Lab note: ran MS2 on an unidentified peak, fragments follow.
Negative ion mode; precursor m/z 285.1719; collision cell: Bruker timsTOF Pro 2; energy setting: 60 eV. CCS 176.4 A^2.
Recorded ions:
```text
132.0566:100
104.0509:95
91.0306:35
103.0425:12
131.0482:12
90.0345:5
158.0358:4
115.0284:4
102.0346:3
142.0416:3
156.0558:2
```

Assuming [M-H]-, subtracting the adduct gives 285.1719 + 1.0073 = 286.1792 Da for the neutral.
Only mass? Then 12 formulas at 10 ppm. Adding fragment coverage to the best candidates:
C16H22N4O -0.6 ppm, 86%
C13H23FN4O2 -4.6 ppm, 54%
C9H19FN10 +4.7 ppm, 83%
Consensus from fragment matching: C16H22N4O (-0.6 ppm error, RDBE 8).
Can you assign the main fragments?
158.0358 C8H4N3O-, loss of C8H17N
132.0566 C7H6N3-, loss of C9H15NO
115.0284 C7H3N2-, loss of C9H18N2O
Bond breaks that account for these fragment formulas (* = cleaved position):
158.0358 *C(=O)Nc1ccc2c[nH]nc2c1
132.0566 *Nc1ccc2c[nH]nc2c1
115.0284 *c1ccc2c[nH]nc2c1
Hence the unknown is NC(CC1CCCCC1)C(=O)Nc1ccc2c[nH]nc2c1, corresponding to C16H22N4O.
